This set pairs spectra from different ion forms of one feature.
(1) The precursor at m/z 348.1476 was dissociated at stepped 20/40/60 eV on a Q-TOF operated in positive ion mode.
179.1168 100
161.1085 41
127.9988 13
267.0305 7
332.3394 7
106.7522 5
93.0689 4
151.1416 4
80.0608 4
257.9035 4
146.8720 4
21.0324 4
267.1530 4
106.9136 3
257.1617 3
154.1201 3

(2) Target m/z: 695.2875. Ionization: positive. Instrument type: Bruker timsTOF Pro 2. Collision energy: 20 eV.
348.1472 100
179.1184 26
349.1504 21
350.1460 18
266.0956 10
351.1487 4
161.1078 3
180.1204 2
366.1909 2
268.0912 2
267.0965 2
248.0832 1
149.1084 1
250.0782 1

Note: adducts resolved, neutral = 347.1403 from 348.1476 as [M+H]+; 347.1401 from 695.2875 as [2M+H]+.
{"formula": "C18H22ClN3O2", "fragments": "from the [2M+H]+ precursor, 348.1472 C18H23ClN3O2+; 179.1184 C10H15N2O+", "smiles": "Cc1ccc(C(=O)NC(c2cnn(C)c2)C2(CO)CCC2)c(Cl)c1"}
